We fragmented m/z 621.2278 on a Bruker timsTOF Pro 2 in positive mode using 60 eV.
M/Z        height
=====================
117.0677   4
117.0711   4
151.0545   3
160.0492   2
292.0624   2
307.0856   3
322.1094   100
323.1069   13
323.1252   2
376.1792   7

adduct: [2M+Na]+
neutral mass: 299.1191
formula: C14H21NO4S
groups: methoxy; sulfonamide; benzene ring
smiles: c1(C)cc(OC)c(S(=O)(=O)NC2CCCC2)cc1OC
